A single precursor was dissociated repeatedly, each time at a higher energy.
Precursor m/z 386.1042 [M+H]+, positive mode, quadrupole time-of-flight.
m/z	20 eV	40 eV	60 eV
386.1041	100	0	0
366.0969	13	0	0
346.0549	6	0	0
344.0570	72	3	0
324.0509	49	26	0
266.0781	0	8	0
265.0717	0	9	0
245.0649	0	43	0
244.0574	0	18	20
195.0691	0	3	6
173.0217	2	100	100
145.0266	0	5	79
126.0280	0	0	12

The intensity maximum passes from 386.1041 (C18H19F3NO3S+) at low energy to 173.0217 (C8H4F3O+) at high energy.
Fragments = 366.0969 C18H18F2NO3S+, 344.0570 C15H13F3NO3S+, 324.0509 C15H12F2NO3S+, 244.0574 C14H8F2NO+, 173.0217 C8H4F3O+, 145.0266 C7H4F3+, 126.0280 C7H4F2+
Formula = C18H18F3NO3S
Smiles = CC(C)N(C(=O)c1cccc(C(F)(F)F)c1)c1ccc(S(C)(=O)=O)cc1
Name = N-(4-methanesulfonylphenyl)-N-(propan-2-yl)-3-(trifluoromethyl)benzamide
